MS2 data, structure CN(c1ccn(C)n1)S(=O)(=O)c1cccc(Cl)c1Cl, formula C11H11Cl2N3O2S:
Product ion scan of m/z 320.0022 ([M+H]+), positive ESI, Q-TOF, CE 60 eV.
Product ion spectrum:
strong (>30%): 110.072 [C5H8N3+]
medium (5-30%): 81.046 [C4H5N2+] 82.053 [C4H6N2+] 83.061 [C4H7N2+] 95.061 [C5H7N2+] 96.056 [C4H6N3+]
weak (<5%): 69.046 [C3H5N2+] 80.050 93.045 [C5H5N2+]
Collision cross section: 162.1
